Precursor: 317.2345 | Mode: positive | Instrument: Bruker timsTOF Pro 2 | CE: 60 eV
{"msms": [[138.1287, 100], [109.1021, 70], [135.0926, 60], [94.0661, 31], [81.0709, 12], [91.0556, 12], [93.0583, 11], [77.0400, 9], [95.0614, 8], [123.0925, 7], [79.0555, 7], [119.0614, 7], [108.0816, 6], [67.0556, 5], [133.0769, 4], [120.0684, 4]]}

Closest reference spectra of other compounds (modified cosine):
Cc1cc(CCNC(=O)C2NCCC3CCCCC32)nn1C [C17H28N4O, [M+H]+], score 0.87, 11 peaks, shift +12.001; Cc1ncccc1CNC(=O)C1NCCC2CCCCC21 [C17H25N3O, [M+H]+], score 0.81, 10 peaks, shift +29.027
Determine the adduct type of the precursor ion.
[M+H]+
Which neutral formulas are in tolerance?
C16H33N2O2P (-2.3 ppm), C18H28N4O (+2.9 ppm), C18H36S2 (+4.4 ppm); 10 CHNOPSFCl formulas within 10 ppm
Neutral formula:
C18H28N4O
Write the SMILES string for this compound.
Cn1nc(C2CC2)cc1CNC(=O)C1NCCC2CCCCC21
